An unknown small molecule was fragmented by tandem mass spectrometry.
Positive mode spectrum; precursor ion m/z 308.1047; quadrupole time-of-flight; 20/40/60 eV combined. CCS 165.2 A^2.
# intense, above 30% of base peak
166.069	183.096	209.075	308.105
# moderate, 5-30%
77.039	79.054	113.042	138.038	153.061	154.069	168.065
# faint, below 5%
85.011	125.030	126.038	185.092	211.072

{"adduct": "[M+H]+", "formula": "C12H16F3N3OS", "name": "1-[2-(4,5,6,7-tetrahydro-1,3-benzothiazol-2-yl)ethyl]-3-(2,2,2-trifluoroethyl)urea", "smiles": "O=C(NCCc1nc2c(s1)CCCC2)NCC(F)(F)F"}
